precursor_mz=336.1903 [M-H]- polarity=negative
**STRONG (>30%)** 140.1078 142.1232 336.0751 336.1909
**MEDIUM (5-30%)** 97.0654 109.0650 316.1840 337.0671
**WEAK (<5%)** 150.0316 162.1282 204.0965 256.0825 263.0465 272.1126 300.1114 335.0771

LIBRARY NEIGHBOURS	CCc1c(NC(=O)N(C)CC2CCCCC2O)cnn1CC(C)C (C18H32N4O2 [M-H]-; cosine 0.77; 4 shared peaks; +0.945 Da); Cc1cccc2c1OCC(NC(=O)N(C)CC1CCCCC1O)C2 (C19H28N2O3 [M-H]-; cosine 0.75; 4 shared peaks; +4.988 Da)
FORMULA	C15H26F3N3O2
FRAGMENTS	316.1840 C15H24F2N3O2-; 142.1232 C8H16NO-; 140.1078 C8H14NO-; 109.0650 C7H9O-; 97.0654 C6H9O-
GROUPS	alcohol, tertiary amine, urea, pyrrolidine, trifluoromethyl
SMILES	C1C(NC(=O)N(C)CC2CCCCC2O)CCN1CC(F)(F)F
INSTRUMENT	Bruker timsTOF Pro 2
COLLISION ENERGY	20/40/60 eV combined
CCS	178.0
